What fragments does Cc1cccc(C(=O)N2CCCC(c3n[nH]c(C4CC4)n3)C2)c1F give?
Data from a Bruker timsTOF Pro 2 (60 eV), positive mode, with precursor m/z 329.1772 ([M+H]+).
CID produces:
> 30 %	137.041 [C8H6FO+] / 109.046 [C7H6F+]
5–30 %	83.030
≤ 5 %	89.040
